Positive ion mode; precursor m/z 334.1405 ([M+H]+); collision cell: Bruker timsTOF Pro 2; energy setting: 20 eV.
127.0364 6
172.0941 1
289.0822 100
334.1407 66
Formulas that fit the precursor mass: C14H24NO6P (-2.7 ppm), C14H21F2N3O2S (+2.9 ppm), C10H21F2N3O7 (-4.6 ppm); 53 CHNOPSFCl formulas within 10 ppm. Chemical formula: C14H21F2N3O2S. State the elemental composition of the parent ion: C14H22F2N3O2S+. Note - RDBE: 5. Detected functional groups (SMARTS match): tertiary amine, sulfonamide, benzene ring, piperidine, aryl fluoride. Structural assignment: CN(C)S(=O)(=O)NC1CCCN(Cc2c(F)cccc2F)C1.
